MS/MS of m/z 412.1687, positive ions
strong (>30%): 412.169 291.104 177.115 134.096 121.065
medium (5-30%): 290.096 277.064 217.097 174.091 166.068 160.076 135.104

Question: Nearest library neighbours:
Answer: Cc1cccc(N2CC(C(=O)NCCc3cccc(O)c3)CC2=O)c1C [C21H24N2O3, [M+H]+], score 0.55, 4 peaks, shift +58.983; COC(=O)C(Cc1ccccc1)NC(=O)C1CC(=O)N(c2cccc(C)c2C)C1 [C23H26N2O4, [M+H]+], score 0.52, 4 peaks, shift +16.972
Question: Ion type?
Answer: [M+H]+
Question: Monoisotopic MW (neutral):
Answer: 411.1617
Question: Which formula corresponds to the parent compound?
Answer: C22H25N3O3S
Question: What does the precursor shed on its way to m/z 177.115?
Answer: C11H11N2O2S
Question: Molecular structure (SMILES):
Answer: Cc1cc(C)c(NC(=O)CSc2nnc(COc3c(C)cccc3C)o2)c(C)c1
Question: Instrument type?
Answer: Orbitrap ID-X, MSn scans merged into one pseudo-MS2
Question: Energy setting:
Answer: merged NCE 20/30/40/60
